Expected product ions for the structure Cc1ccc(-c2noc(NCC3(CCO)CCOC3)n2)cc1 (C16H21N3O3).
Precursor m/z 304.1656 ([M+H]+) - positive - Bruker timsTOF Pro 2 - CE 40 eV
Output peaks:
> 30 %: [91.0546 / 133.0766]
5–30 %: [81.0703 / 106.0655]
≤ 5 %: [77.0391 / 79.0547 / 93.0703 / 159.0556]
Collision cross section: 171.0
